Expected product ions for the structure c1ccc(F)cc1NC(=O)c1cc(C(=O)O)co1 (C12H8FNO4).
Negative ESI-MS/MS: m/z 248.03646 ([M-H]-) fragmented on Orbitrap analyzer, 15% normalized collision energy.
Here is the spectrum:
134.04057;0.40
176.05096;0.75
184.00305;0.03
204.04575;1.00
248.03561;0.07
